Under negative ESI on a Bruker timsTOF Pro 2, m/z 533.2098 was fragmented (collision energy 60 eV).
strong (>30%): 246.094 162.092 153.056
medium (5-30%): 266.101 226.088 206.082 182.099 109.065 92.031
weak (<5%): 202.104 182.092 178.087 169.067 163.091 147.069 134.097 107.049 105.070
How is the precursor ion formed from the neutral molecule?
[2M-H]-
Mass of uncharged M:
267.1082
Proposed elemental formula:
C11H16F3NO3
Annotate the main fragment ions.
246.094 C11H14F2NO3-, 226.088 C11H13FNO3-, 162.092 C10H12NO-, 153.056 C8H9O3-, 109.065 C7H9O-
Annotation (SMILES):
FC(F)(F)CN(C)C(=O)C1CCCC(C(=O)O)C1
